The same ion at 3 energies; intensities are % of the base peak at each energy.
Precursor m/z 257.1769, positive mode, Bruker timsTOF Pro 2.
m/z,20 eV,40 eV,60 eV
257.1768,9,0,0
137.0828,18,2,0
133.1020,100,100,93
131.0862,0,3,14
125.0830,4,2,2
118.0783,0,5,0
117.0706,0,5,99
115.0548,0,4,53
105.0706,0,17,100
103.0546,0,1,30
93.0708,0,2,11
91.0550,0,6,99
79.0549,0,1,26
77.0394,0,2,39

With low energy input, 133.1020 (C10H13+) is the prominent product ion; with high energy input, 105.0706 (C8H9+) is.
Precursor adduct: [M+H]+
Formula: C15H20N4
Annotation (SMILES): Cc1cc(C)c(CNc2nnc(C)c(C)n2)c(C)c1
Title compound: 5,6-dimethyl-N-[(2,4,6-trimethylphenyl)methyl]-1,2,4-triazin-3-amine
